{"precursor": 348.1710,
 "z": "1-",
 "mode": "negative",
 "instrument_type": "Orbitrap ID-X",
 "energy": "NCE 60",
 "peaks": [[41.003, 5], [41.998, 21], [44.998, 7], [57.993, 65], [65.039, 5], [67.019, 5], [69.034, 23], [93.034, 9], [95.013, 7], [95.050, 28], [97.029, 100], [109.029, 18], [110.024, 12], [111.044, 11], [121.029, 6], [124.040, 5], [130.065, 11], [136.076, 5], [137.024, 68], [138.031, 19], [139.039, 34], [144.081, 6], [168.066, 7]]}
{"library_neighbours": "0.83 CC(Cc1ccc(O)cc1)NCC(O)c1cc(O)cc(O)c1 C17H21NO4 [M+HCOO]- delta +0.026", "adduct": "[M-H]-", "neutral_mass": "349.1790", "candidate_formulas": "C16H24ClN7 (+0.3 ppm), C18H27ClF3N (-0.4 ppm), C21H23N3O2 (-2.1 ppm), C14H20FN9O (+2.3 ppm), C19H22F3N3 (+4.9 ppm); 20 CHNOPSFCl formulas within 5 ppm", "formula": "C21H23N3O2", "precursor_ion": "C21H22N3O2-", "diagnostic_ions": "41.998 = cyanate", "class": "Tryptamines and derivatives", "smiles": "Cc1[nH]c2ccccc2c1CCNCc1ccc(C=CC(=O)NO)cc1", "name": "Panobinostat"}
